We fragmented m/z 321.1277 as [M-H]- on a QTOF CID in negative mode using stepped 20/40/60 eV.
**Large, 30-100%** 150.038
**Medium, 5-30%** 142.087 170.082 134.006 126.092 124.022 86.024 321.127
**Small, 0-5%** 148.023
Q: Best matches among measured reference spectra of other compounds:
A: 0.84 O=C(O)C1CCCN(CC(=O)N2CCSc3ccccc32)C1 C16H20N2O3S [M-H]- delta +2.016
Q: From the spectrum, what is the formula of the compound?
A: C16H22N2O3S
Q: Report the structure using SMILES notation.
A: CCC(C)N(CC(=O)O)CC(=O)N1CCSc2ccccc21
